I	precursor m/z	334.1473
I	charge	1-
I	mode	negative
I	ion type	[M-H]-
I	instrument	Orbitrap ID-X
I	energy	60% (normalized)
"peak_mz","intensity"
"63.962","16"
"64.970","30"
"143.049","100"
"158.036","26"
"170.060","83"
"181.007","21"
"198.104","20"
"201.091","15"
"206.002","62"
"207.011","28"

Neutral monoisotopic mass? 335.1555. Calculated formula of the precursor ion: C18H24NO3S-. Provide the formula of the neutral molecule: C18H25NO3S. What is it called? 6-butoxy-N-isobutyl-2-naphthalenesulfonamide. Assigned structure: c12ccc(OCCCC)cc1ccc(S(=O)(=O)NCC(C)C)c2.
